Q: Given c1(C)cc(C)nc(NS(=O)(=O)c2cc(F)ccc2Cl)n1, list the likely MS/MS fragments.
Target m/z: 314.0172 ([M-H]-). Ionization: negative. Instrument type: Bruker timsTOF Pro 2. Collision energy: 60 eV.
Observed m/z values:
mass,Relative,Annotation
77.964,0.11,NO2S-
88.020,0.04,
106.040,0.55,C5H4N3-
108.024,0.16,
122.072,1.00,C6H8N3-
144.002,0.03,
145.006,0.02,
